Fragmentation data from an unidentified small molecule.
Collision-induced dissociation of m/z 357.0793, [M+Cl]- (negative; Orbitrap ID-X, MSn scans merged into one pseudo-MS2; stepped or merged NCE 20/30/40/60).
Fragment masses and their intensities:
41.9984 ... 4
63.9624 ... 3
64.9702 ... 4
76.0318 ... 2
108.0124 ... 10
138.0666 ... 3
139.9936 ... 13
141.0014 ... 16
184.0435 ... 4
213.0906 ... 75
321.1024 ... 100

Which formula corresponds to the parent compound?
C14H18N4O3S
In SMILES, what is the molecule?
Cc1cc(NC(=O)c2ccc(S(=O)(=O)N(C)C)cc2)n(C)n1
